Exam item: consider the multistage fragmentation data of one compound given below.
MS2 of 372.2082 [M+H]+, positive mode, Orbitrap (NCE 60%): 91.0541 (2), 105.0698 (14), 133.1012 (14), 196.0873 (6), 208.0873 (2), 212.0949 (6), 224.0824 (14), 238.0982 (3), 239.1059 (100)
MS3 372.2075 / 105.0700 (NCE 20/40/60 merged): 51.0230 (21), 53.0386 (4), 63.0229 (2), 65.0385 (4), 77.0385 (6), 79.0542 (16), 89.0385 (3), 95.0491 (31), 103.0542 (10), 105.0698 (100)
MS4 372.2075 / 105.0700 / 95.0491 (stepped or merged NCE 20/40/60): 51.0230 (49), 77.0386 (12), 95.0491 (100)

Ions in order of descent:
C24H26N3O+, minus C16H17N3O gives C8H9+
Based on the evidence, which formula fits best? C24H25N3O. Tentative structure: c1(NCc2ccc(C(C)C)cc2)ccc2c(c1)ncn2-c1ccc(OC)cc1.
